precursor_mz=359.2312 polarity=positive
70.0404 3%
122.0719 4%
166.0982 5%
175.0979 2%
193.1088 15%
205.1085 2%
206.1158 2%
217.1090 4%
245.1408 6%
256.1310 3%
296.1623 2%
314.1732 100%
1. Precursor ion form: [M+H]+
2. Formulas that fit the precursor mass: C14H27FN8O2 (-0.5 ppm), C16H31ClN6O (-2.4 ppm), C17H26N8O (+2.7 ppm), C12H26F4N8 (+6.3 ppm), C10H31N8O4P (+9.3 ppm); 29 CHNOPSFCl formulas within 10 ppm
3. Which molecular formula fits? C17H26N8O
4. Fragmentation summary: 314.1732 C15H20N7O+, 245.1408 C13H17N4O+, 193.1088 C9H13N4O+, 166.0982 C8H12N3O+, 122.0719 C6H8N3+
5. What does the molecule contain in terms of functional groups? alcohol, tertiary amine, pyrrolidine, pyrimidine
6. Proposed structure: C1C(O)CC(CN(C)C)N1c1cc(NCC2(n3nccn3)CC2)ncn1
7. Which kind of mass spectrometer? Bruker timsTOF Pro 2
8. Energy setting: 40 eV
9. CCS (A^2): 192.2
